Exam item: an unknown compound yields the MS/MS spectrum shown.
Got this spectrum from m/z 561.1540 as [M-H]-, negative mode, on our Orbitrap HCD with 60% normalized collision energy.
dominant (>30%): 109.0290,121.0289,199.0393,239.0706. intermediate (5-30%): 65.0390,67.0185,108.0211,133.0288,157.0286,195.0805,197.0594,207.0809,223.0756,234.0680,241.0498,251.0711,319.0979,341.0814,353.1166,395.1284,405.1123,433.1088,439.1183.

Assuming [M-H]-, what neutral mass results? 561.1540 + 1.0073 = 562.1613 Da.
Only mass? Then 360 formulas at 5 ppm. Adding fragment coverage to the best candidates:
C26H31Cl2F3N2O4 0.0 ppm, 99%
C27H28F6O4S 0.0 ppm, 98%
C25H31ClF3N2O5P +0.3 ppm, 99%
C29H26F4O7 -0.3 ppm, 98%
C34H26O8 -2.7 ppm, 100%
Tie-break: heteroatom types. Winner C34H26O8 (-2.7 ppm, RDBE 22); runner-up C26H31Cl2F3N2O4 needs more element kinds.
Taking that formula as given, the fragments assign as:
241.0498 C14H9O4-, loss of C20H16O4
239.0706 C15H11O3-, loss of C19H14O5
199.0393 C12H7O3-, loss of C22H18O5
121.0289 C7H5O2-, loss of C27H20O6
109.0290 C6H5O2-, loss of C28H20O6
Proposed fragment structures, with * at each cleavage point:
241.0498 *Oc1cc(-c2cc3ccc(O)cc3o2)cc(O)c1*
109.0290 *c1ccc(O)cc1O
Predicted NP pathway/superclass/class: Shikimates and Phenylpropanoids; Isoflavonoids
Anyone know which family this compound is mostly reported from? Moraceae
These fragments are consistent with Albanol A, C34H26O8 (CC1=CC2c3c(O)cc(-c4cc5ccc(O)cc5o4)cc3OC3(c4ccc(O)cc4O)Oc4cc(O)ccc4C(C1)C23).
